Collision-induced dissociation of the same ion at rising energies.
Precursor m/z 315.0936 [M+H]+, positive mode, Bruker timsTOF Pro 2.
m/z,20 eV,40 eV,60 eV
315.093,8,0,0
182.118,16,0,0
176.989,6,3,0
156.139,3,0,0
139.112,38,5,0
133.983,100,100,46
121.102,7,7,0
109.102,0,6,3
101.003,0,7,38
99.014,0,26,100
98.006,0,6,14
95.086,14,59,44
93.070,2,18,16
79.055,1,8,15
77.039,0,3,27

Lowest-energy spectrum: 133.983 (C4H5ClNS+) on top. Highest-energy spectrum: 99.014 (C4H5NS+) on top.
Identify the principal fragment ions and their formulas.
182.118 C10H16NO2+; 139.112 C9H15O+; 133.983 C4H5ClNS+; 99.014 C4H5NS+; 98.006 C4H4NS+; 95.086 C7H11+; 93.070 C7H9+; 79.055 C6H7+
Which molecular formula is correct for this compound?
C14H19ClN2O2S
Any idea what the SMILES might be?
O=C(Nc1ccsc1Cl)NC1CCCC12CCOCC2
